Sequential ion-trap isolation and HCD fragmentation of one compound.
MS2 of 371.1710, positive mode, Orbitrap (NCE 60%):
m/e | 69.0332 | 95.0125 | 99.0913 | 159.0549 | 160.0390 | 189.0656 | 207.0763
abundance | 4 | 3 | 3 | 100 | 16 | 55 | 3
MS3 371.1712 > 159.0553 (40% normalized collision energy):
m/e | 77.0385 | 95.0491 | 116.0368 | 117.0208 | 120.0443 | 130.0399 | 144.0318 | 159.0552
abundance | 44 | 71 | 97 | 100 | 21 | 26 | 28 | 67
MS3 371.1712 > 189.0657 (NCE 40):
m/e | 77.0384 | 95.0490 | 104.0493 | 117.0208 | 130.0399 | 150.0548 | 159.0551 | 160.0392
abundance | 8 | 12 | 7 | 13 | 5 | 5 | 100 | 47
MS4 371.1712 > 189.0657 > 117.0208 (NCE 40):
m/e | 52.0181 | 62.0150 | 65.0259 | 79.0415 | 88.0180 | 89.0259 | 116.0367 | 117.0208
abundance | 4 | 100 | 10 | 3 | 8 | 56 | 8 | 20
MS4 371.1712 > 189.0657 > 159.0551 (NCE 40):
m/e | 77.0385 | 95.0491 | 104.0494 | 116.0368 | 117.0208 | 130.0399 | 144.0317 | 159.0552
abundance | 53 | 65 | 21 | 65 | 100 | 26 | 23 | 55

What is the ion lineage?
C19H23N4O4+ -(C10H16N2O3)-> C9H7N2O+
C19H23N4O4+ -(C9H14N2O2)-> C10H9N2O2+ -(CH2O)-> C9H7N2O+
adduct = [M+H]+
formula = C19H22N4O4
smiles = c1(=O)c2ccc(OC)cc2ncn1CC(=O)N1CCN(C(=O)C2CC2)CC1
name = 3-[2-(4-cyclopropanecarbonylpiperazin-1-yl)-2-oxoethyl]-7-methoxy-3,4-dihydroquinazolin-4-one
